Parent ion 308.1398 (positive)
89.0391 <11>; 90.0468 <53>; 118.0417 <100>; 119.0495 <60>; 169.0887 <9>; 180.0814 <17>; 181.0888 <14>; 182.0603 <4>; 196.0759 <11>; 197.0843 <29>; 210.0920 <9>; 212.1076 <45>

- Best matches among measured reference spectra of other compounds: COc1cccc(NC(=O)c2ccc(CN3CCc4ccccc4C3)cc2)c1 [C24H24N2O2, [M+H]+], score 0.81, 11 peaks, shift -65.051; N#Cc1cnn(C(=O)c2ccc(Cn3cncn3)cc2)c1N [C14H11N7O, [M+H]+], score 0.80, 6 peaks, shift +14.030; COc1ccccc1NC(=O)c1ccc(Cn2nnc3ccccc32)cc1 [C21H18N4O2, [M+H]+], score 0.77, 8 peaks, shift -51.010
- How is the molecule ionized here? [M+H]+
- Which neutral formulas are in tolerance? C10H19ClFN7O (+0.5 ppm), C18H17N3O2 (+1.5 ppm), C14H23ClFNO3 (-8.2 ppm); 31 CHNOPSFCl formulas within 10 ppm
- Which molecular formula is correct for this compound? C18H17N3O2
- Write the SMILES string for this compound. O(C)c1cccc(NC(=O)c2ccc(Cn3ccnc3)cc2)c1
- MS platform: Bruker timsTOF Pro 2
- Energy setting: 40 eV
- Collision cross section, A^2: 184.3
